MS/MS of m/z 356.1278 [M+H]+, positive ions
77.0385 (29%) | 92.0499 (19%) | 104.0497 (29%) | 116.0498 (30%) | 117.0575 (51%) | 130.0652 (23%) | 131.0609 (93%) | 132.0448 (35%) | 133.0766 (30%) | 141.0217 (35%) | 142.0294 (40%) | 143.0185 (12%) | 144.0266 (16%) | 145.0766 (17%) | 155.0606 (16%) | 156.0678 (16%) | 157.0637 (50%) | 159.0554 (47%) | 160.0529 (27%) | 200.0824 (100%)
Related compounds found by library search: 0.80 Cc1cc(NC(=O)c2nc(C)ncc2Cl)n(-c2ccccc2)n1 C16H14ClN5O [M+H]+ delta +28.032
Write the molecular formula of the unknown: C18H18ClN5O
Are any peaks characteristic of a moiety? 77.0385 = phenyl
What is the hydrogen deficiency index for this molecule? 12
Substructures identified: amide, benzene ring, pyrazole, pyrimidine, aryl chloride
Proposed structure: Cc1cc(NC(=O)c2nc(C(C)C)ncc2Cl)n(-c2ccccc2)n1
Which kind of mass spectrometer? Bruker timsTOF Pro 2
Which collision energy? 60 eV
Collision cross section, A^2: 183.4
